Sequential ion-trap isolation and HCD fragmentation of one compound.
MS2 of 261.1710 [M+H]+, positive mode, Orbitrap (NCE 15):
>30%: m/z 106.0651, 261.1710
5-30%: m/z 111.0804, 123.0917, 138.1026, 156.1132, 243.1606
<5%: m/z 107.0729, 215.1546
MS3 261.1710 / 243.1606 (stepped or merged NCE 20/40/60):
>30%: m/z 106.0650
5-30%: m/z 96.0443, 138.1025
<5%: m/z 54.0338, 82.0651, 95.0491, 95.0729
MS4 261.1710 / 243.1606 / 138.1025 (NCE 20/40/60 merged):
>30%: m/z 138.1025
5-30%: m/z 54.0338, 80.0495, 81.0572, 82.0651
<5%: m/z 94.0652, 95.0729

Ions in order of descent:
C14H21N4O+, minus H2O gives C14H19N4+, minus C7H7N gives C7H12N3+
formula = C14H20N4O
name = 3-methyl-1-{1-[(1S)-1-(pyridin-2-yl)ethyl]-1H-1,2,3-triazol-4-yl}butan-2-ol
smiles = n1nn(C(C)c2ccccn2)cc1CC(O)C(C)C
